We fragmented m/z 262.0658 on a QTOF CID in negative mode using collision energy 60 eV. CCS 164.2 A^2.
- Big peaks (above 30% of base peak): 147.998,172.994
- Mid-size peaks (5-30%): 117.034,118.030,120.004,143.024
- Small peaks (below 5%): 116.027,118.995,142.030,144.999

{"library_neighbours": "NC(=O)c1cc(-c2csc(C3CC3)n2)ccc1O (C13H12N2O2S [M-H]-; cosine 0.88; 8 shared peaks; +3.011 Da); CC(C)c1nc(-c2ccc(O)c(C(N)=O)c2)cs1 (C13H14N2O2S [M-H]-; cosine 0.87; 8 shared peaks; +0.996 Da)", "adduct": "[M-H]-", "candidate_formulas": "C12H13N3O2S (+0.9 ppm), C8H16ClF2NO4 (-2.0 ppm), C9H11F2N3O4 (+5.0 ppm), C9H11F6NO (-5.3 ppm), C7H13F4N3OS (+5.8 ppm); 29 CHNOPSFCl formulas within 10 ppm", "formula": "C12H13N3O2S", "smiles": "NCCc1nc(-c2ccc(O)c(C(N)=O)c2)cs1"}
